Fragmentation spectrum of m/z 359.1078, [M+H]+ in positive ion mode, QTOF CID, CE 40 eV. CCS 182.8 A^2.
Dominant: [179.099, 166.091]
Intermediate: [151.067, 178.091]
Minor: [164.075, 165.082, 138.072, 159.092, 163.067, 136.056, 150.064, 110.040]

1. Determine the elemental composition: C18H16ClFN4O
2. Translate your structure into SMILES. CN1CCN(Cc2nnc(-c3ccccc3Cl)o2)c2ccc(F)cc21
